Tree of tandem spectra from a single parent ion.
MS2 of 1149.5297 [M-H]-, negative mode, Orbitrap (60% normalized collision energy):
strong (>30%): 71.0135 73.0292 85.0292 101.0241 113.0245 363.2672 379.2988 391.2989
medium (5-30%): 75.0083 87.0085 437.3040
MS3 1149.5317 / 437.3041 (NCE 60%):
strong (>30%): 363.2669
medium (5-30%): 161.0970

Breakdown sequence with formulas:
C54H85O26-, minus C25H44O23 gives C29H41O3-
Formula	C54H86O26
Smiles	CC1OC(OC2C(CO)OC(OCC3OC(OC(=O)C45CCC6(C)C(=CCC7C8(C)CC(O)C(O)C(C)(C(=O)O)C8CCC76C)C4CC(C)(C)CC5O)C(OC4OC(CO)C(O)C(O)C4O)C(O)C3O)C(O)C2O)C(O)C(O)C1O
